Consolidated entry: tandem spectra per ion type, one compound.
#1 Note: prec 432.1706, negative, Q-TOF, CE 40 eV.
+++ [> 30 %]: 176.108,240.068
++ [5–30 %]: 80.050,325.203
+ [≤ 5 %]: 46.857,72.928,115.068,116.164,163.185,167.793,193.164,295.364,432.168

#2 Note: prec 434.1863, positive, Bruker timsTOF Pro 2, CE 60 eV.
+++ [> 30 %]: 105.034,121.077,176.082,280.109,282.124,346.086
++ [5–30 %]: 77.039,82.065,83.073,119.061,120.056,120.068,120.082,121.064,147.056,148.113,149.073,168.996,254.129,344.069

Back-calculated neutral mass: 433.1779 from 432.1706 as [M-H]-; 433.1790 from 434.1863 as [M+H]+.
{"formula": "C20H27N5O4S", "fragments": "from the [M+H]+ precursor, 346.086 C16H16N3O4S+; 176.082 C9H10N3O+; 148.113 C10H14N+; 121.077 C7H9N2+; 105.034 C7H5O+", "smiles": "CCN(CC)C(=O)c1ccc(S(=O)(=O)N2CCCC(c3cc(C(N)=O)[nH]n3)C2)cc1"}
